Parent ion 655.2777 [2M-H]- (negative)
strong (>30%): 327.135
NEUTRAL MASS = 328.1423
FORMULA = C18H20N2O4
PRECURSOR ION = C36H39N4O8-
FRAGMENTS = 327.135 C18H19N2O4-
INSTRUMENT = Bruker timsTOF Pro 2
COLLISION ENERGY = 20 eV
CCS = 252.6
